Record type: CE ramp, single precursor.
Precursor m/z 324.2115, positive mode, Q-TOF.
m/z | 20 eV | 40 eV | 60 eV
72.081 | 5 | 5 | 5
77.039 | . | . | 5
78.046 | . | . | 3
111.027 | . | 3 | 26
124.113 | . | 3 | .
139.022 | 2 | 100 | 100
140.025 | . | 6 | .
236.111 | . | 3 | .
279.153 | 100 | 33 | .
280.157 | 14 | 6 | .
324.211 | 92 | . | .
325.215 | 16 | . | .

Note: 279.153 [C15H23N2OS+] is the top peak at low CE, replaced by 139.022 [C7H7OS+] once the energy is high.
ADDUCT	[M+H]+
FRAGMENTS	279.153 C15H23N2OS+; 139.022 C7H7OS+; 111.027 C6H7S+
FORMULA	C17H29N3OS
SMILES	Cc1cc(C(=O)NCC2CCN(CCN(C)C)CC2)c(C)s1
NAME	N-({1-[2-(dimethylamino)ethyl]piperidin-4-yl}methyl)-2,5-dimethylthiophene-3-carboxamide
